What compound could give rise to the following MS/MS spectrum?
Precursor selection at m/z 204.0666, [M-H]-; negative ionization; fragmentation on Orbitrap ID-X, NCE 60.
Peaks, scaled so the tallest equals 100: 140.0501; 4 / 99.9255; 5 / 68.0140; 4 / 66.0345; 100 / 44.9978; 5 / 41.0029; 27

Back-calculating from [M-H]-, 204.0666 + 1.0073 yields a neutral mass of 205.0739 Da.
5 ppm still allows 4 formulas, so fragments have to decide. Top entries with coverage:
C11H11NO3 -0.1 ppm, 97%
C6H12ClN5O +4.1 ppm, 90%
C5H12N5O2P +5.0 ppm, 94%
With C11H11NO3, the peak at m/z 140.0501 becomes C10H6N-; with C5H12N5O2P it stays unassigned.
With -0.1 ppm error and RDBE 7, C11H11NO3 fits the fragments better than the alternatives.
Breaking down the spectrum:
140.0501 C10H6N-, loss of CH4O3
68.0140 C3H2NO-, loss of C8H8O2
66.0345 C4H4N-, loss of C7H6O3
44.9978 CHO2-, loss of C10H9NO
41.0029 C2HO-, loss of C9H9NO2
Fragmentation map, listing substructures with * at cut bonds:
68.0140 *C1=NOC(*)C1
Name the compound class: Benzenoids > Benzene and substituted derivatives
Everything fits O=C(O)CC1CC(c2ccccc2)=NO1, a C11H11NO3 molecule.
